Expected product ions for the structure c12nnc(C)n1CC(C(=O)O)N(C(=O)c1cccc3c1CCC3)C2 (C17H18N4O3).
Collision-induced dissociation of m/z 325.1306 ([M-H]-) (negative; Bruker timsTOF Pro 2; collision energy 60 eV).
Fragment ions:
[117.0704,100] [C9H9-] [159.0817,35] [C11H11O-] [170.0612,2] [C11H8NO-] [186.0922,56] [C12H12NO-]
Collision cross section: 180.8
